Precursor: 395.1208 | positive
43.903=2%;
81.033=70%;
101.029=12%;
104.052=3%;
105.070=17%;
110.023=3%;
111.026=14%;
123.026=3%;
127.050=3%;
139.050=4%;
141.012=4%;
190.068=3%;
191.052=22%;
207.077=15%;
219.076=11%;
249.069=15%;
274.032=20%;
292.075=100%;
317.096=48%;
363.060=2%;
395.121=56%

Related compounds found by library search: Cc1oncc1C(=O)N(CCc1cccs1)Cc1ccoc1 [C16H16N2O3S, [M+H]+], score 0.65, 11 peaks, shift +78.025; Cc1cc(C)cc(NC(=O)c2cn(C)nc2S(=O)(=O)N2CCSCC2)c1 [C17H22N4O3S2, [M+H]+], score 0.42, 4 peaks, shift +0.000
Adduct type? [M+H]+
Formulas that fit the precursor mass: C17H22N4O3S2 (+0.5 ppm), C14H18ClF3N6O2 (+0.9 ppm), C13H27FO8S2 (+1.0 ppm), C21H21ClF2O3 (-3.1 ppm), C15H27N2O4PS2 (-3.7 ppm); 96 CHNOPSFCl formulas within 5 ppm
Chemical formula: C17H22N4O3S2
Which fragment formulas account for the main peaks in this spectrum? 292.075 C13H14N3O3S+, 274.032 C9H12N3O3S2+, 105.070 C8H9+, 104.052 C4H10NS+, 101.029 C4H7NS+
Structure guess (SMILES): Cn1cc(C(=O)NCCc2ccccc2)c(S(=O)(=O)N2CCSCC2)n1
What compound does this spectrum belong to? 1-METHYL-N-(2-PHENYLETHYL)-3-(THIOMORPHOLINE-4-SULFONYL)-1H-PYRAZOLE-4-CARBOXAMIDE
MS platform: Orbitrap ID-X
Collision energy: NCE 20
